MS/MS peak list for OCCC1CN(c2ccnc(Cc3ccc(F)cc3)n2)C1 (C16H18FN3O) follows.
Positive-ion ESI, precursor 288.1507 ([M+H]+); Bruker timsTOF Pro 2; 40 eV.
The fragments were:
Large | 204.094 [C11H11FN3+]	216.094 [C12H11FN3+]
Medium | 109.046 [C7H6F+]	187.068 [C11H8FN2+]	189.083 [C11H10FN2+]	288.152 [C16H19FN3O+]
Small | 81.045	188.075 [C11H9FN2+]
Collision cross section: 171.8
